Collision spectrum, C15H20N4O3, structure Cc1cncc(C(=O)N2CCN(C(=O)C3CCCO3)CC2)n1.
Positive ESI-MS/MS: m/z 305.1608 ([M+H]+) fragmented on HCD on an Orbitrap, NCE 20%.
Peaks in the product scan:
strong, >30% at m/z 71.0488 [C4H7O+]	207.1241 [C10H15N4O+]	305.1613 [C15H21N4O3+].
medium, 5-30% at m/z 164.0817 [C8H10N3O+].
weak, <5% at m/z 98.0961 [C6H12N+]	287.1510 [C15H19N4O2+].
